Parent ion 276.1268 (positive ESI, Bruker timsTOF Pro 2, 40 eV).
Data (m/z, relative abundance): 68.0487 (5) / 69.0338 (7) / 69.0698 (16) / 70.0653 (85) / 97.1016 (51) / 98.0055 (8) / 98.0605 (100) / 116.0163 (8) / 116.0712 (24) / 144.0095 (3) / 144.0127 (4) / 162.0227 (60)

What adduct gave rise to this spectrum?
[M+H]+
From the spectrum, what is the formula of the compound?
C12H21NO4S
Please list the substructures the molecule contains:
carboxylic acid, sulfonamide, pyrrolidine
Any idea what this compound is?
1-cyclohexylmethanesulfonylpyrrolidine-3-carboxylic acid
Molecular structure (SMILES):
O=C(O)C1CCN(S(=O)(=O)CC2CCCCC2)C1
